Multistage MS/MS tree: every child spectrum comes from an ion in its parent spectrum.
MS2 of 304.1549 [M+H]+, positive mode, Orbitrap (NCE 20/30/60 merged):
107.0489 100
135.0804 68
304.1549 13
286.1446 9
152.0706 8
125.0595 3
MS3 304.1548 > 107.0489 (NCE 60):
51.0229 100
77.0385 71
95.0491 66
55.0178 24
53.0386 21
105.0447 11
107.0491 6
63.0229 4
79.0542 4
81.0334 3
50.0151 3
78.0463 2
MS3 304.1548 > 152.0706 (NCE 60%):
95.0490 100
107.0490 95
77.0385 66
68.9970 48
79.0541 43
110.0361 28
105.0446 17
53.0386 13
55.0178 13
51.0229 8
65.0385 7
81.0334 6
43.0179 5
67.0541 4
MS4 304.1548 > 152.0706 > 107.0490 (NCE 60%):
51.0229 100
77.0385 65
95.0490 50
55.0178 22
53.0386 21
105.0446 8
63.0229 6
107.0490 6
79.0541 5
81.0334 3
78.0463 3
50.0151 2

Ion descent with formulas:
C17H22NO4+ -(C10H15NO3)-> C7H7O+
C17H22NO4+ -(C9H12O2)-> C8H10NO2+ -(CH3NO)-> C7H7O+
formula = C17H21NO4
class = Benzenoids > Benzene and substituted derivatives > Phenethylamines
name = fenoterol
smiles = CC(Cc1ccc(O)cc1)NCC(O)c1cc(O)cc(O)c1
